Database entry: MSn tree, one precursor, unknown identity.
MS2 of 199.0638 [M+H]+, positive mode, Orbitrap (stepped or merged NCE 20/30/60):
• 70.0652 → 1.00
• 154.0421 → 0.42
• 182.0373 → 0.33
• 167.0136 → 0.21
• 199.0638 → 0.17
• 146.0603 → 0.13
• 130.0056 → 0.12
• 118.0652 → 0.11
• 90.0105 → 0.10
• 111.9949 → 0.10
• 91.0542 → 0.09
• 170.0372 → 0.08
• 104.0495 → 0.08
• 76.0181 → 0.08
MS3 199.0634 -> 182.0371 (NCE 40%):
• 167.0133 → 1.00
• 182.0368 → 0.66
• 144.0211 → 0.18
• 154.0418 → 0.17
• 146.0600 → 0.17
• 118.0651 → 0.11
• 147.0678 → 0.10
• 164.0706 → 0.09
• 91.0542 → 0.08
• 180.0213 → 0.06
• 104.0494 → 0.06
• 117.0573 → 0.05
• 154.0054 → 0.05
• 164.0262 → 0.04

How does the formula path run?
C9H12ClN2O+ -(H3N)-> C9H9ClNO+
{"formula": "C9H11ClN2O", "class": "Organooxygen compounds / Ethers", "name": "Tebanicline", "smiles": "Clc1ccc(OCC2CCN2)cn1"}
